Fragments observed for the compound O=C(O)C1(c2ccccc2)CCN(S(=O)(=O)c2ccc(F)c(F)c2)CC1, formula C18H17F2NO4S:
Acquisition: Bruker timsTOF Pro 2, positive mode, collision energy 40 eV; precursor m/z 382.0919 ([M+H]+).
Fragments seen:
strong (>30%): 176.9822 131.0856
medium (5-30%): 336.0838 232.0236 204.1013 187.0996 158.0972 143.0852 141.0269 117.0702 113.0197 91.0539
weak (<5%): 206.0082 205.1095 178.9787 159.1054 146.0991 132.0798 129.0705 82.0649
